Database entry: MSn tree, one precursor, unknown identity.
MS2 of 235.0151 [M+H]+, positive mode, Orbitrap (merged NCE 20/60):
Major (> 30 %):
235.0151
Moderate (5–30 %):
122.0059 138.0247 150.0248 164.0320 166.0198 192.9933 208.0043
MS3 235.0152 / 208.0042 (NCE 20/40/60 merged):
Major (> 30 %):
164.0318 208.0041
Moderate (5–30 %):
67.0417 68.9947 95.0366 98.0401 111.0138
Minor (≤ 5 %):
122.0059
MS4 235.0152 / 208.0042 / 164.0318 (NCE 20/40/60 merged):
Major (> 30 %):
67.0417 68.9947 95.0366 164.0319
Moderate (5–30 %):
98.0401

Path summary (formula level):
C8H6F3N2OS+, minus CHN gives C7H5F3NOS+, minus CS gives C6H5F3NO+
Provide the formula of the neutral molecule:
C8H5F3N2OS
Ontology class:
Organoheterocyclic compounds > Benzothiazoles
What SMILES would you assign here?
Nc1nc2ccc(OC(F)(F)F)cc2s1
Exam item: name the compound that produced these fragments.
riluzole
